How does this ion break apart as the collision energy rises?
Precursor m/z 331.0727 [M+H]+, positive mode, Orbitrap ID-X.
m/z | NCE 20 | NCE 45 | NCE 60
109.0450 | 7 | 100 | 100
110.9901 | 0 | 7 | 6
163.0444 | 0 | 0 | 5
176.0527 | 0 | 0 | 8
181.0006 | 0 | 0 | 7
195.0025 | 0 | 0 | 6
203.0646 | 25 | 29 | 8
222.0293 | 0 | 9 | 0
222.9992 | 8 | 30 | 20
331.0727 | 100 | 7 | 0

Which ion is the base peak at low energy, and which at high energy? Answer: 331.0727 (C17H16FN2S2+) and 109.0450 (C7H6F+), respectively.
Question: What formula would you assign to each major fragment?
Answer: 109.0450 C7H6F+
Question: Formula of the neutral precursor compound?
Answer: C17H15FN2S2
Question: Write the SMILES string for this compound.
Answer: Cc1nc(SCc2ccc(F)cc2)c2c3c(sc2n1)CCC3
Question: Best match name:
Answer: 4-[(4-fluorobenzyl)sulfanyl]-2-methyl-6,7-dihydro-5H-cyclopenta[4,5]thieno[2,3-d]pyrimidine
